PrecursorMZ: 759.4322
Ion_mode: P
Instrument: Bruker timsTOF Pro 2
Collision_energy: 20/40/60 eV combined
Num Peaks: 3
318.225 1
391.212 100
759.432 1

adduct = [2M+Na]+
neutral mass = 368.2212
formula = C21H28N4O2
